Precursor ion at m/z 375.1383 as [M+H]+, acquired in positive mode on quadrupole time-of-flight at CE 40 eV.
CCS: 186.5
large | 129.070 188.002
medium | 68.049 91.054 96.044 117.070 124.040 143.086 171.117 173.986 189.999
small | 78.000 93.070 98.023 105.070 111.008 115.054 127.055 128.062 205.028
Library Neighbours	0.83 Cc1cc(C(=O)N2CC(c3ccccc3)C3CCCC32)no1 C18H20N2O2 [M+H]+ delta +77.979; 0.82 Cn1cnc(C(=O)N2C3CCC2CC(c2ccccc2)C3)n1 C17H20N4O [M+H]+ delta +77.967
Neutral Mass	374.1300
Formula	C19H22N2O4S
Fragments	188.002 C6H6NO4S+, 173.986 C5H4NO4S+, 129.070 C10H9+, 124.040 C6H6NO2+, 91.054 C7H7+
Smiles	CNS(=O)(=O)c1ccc(C(=O)N2CC3CCCCC32c2ccccc2)o1
